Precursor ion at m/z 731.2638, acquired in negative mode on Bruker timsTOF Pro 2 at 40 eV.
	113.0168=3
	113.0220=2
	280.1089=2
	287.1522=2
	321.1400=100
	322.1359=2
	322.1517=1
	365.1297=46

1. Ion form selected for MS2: [2M-H]-
2. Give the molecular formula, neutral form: C16H22N4O4S
3. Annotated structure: N(Cc1nc(C(=O)O)cs1)C(=O)C1CCCN(C(=O)N2CCCC2)C1
4. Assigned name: 2-({[1-(pyrrolidine-1-carbonyl)piperidin-3-yl]formamido}methyl)-1,3-thiazole-4-carboxylic acid
